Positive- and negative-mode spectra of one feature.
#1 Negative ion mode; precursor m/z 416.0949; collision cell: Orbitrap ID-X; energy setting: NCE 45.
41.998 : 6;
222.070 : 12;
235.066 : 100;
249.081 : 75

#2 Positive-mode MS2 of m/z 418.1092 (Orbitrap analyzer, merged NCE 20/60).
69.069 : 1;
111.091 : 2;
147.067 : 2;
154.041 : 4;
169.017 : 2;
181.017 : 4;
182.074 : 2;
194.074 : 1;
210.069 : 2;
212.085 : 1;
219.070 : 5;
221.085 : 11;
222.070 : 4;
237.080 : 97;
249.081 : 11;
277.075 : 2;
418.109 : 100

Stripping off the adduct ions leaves 417.1022 from 416.0949 as [M-H]-, 417.1019 from 418.1092 as [M+H]+.
1. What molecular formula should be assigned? C19H20ClN5O2S
2. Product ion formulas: from the [M+H]+ precursor, 249.081 C11H13N4OS+, 237.080 C10H13N4OS+, 221.085 C10H13N4S+, 219.070 C10H11N4S+, 154.041 C8H9ClN+
3. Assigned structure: Cc1ccc(Cl)cc1NC(=O)Cn1cnc2nc(N3CCCCC3)sc2c1=O
